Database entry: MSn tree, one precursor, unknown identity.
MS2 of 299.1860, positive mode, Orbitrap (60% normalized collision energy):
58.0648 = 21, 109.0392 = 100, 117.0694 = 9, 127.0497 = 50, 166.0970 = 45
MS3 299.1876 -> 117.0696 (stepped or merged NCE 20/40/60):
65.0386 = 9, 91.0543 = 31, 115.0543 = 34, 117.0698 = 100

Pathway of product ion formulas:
C17H23N4O+ -(C8H14N4O)-> C9H9+
What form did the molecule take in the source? [M+H]+
Best-fit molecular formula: C17H22N4O
Which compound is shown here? 2-benzyl-1-methyl-4-(3-methyl-1H-pyrazole-5-carbonyl)piperazine
Structure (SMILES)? Cc1cc(C(=O)N2CCN(C)C(Cc3ccccc3)C2)n[nH]1
